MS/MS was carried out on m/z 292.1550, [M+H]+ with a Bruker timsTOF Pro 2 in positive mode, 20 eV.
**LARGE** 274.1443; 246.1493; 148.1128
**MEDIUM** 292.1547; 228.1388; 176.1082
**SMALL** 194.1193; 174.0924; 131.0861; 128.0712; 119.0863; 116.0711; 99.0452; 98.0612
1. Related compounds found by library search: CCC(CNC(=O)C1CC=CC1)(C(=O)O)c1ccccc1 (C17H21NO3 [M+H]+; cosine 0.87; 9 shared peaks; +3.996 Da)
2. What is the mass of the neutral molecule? 291.1471
3. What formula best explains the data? C16H21NO4
4. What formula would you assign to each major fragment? 274.1443 C16H20NO3+, 246.1493 C15H20NO2+, 228.1388 C15H18NO+, 194.1193 C11H16NO2+, 176.1082 C11H14NO+, 148.1128 C10H14N+, 128.0712 C6H10NO2+
5. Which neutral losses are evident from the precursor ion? H2O (water) to 274.1443; CH2O2 (formic acid (or H2O + CO)) to 246.1493
6. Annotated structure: CCC(CNC(=O)C1CC(O)C1)(C(=O)O)c1ccccc1
